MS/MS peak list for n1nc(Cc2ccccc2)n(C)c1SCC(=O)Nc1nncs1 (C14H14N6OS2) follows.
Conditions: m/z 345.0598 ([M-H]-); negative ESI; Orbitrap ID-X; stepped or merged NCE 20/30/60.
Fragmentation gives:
Large [> 30 %] | 345.0586 [C14H13N6OS2-] / 286.0758 / 204.0589 [C10H10N3S-] / 57.9751 [CNS-]
Medium [5–30 %] | 271.0760 / 244.0538 [C12H10N3OS-] / 212.0930 / 172.0869 [C10H10N3-] / 99.9968 [C2H2N3S-]
Small [≤ 5 %] | 216.0593 [C11H10N3S-] / 190.0436 [C9H8N3S-] / 41.0140
